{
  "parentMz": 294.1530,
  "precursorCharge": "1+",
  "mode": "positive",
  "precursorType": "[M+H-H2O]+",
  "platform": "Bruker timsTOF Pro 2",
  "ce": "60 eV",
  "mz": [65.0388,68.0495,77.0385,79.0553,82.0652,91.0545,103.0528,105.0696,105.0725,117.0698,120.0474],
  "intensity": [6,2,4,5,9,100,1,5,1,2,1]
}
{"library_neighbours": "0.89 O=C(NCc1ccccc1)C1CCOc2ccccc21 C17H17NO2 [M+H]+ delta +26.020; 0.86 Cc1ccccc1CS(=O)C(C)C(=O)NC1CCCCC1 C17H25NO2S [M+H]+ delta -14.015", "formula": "C16H25NO3S", "groups": "alcohol; sulfonamide; benzene ring; piperidine", "smiles": "CC(C)CCc1ccc(S(=O)(=O)N2CCC(O)CC2)cc1", "name": "1-[4-(3-methylbutyl)benzenesulfonyl]piperidin-4-ol"}
